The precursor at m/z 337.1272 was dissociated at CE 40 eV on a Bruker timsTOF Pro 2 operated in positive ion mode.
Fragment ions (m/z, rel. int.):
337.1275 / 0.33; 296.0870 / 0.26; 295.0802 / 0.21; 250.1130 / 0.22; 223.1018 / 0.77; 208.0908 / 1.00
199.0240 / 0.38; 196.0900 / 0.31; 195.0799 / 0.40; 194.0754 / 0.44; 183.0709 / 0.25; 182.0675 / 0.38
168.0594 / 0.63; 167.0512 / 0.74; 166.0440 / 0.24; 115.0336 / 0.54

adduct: [M+H]+
neutral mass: 336.1191
formula: C14H20N6S2
groups: secondary amine, piperidine
smiles: CCc1nsc(Sc2nnc(C3CCCNC3)n2C2CC2)n1
